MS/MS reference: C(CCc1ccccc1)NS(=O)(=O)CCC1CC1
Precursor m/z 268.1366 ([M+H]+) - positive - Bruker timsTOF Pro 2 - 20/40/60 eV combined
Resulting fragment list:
mass/charge	I
65.0385	3
69.0703	11
91.0546	100
119.0858	10
136.1127	15
150.0585	6
204.1750	5
268.1371	12
Collision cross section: 154.0
